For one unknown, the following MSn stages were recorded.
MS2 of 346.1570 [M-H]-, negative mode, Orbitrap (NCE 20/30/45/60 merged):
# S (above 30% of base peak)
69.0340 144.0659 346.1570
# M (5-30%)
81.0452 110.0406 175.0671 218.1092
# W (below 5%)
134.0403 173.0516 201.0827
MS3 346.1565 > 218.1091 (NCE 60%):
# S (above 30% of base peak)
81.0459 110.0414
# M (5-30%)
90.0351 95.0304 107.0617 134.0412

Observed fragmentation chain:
C18H21FN3O3- -(C6H8O3)-> C12H13FN3-
Question: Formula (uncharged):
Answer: C18H22FN3O3
Question: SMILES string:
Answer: Cc1c(C(C)NC(=O)C2(O)CCOCC2)cnn1-c1ccc(F)cc1
